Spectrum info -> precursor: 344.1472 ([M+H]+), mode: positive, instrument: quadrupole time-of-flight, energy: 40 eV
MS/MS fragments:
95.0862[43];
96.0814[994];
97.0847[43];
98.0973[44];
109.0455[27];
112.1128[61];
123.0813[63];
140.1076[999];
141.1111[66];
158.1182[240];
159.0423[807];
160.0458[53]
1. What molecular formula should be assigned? C17H20F3NO3
2. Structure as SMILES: O=C(O)CC1CCCN(C(=O)Cc2ccc(C(F)(F)F)cc2)CC1
